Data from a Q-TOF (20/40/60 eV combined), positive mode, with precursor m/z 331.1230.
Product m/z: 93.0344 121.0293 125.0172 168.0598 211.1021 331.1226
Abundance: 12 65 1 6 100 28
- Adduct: [M+H]+
- What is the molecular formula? C16H18N4O2S
- Tentative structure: c1cc(O)ccc1C(=O)N1CCN(c2nnc(C3CC3)s2)CC1
